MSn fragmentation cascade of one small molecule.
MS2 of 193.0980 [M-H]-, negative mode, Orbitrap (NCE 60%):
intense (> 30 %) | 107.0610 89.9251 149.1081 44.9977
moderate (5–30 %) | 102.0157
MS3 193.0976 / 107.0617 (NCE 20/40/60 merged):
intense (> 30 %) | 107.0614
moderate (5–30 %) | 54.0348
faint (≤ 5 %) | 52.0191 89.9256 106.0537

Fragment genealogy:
C10H13N2O2-, minus C4H6O2 gives C6H7N2-
Formula	C10H14N2O2
Smiles	Cc1cn2c(n1)C(C)CC(C(=O)O)C2
